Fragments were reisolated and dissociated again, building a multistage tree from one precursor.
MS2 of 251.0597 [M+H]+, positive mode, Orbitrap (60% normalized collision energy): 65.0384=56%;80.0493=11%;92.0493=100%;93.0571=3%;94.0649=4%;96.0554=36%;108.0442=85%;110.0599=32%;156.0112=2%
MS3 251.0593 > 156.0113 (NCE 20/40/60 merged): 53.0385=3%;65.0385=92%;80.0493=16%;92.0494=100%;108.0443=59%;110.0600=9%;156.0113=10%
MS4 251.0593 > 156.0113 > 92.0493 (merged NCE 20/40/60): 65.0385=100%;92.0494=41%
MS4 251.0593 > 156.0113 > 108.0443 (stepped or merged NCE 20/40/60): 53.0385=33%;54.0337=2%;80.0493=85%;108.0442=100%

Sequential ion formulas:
C10H11N4O2S+ -(C4H5N3)-> C6H6NO2S+ -(O2S)-> C6H6N+
C10H11N4O2S+ -(C4H5N3)-> C6H6NO2S+ -(OS)-> C6H6NO+
Q: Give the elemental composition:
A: C10H10N4O2S
Q: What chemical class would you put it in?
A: Benzene and substituted derivatives / Benzenesulfonamides
Q: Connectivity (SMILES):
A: c1cc(S(=O)(=O)Nc2ncccn2)ccc1N
Q: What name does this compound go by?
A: sulfadiazine
